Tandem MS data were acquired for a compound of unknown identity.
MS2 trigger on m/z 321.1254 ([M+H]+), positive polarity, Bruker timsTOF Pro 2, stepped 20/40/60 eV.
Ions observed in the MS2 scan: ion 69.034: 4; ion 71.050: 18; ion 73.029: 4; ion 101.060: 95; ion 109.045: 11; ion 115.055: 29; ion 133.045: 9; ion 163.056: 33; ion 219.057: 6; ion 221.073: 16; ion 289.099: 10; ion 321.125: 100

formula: C16H17FN2O4
smiles: COC1(c2nnc(C3(Oc4ccccc4F)CC3)o2)CCOC1
name: 2-[1-(2-fluorophenoxy)cyclopropyl]-5-(3-methoxyoxolan-3-yl)-1,3,4-oxadiazole
